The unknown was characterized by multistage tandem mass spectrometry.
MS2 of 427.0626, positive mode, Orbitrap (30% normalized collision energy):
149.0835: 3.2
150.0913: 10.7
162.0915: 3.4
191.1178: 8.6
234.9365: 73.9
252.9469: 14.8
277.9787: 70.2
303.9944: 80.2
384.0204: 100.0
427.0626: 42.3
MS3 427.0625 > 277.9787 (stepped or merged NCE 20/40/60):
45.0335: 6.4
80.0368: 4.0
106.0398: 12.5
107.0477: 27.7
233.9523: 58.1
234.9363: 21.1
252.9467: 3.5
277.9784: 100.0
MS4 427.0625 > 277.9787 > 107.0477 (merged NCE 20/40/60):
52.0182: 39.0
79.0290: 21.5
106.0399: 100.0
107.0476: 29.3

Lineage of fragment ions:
C16H20IN4O2+ -(C9H11NO)-> C7H9IN3O+ -(C2H4IO)-> C5H5N3+
What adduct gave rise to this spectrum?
[M+H]+
Elemental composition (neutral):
C16H19IN4O2
Suggested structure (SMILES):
COc1ccccc1N1CCN(C(=O)c2c(I)cnn2C)CC1
